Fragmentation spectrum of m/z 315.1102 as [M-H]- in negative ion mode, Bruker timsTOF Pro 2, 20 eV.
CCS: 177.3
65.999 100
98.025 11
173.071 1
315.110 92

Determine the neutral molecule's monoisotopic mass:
316.1172
Possible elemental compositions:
C15H16N4O4 (+1.0 ppm), C9H21ClN4O6 (+8.0 ppm), C11H22ClFN2O5 (-8.4 ppm); 49 CHNOPSFCl formulas within 10 ppm
Candidate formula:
C15H16N4O4
Q: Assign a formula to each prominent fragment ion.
98.025 C4H4NO2-; 65.999 C3NO-
Structure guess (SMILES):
COc1cc(C(=O)NC2CC(=O)N(C)C2c2cccnc2)on1
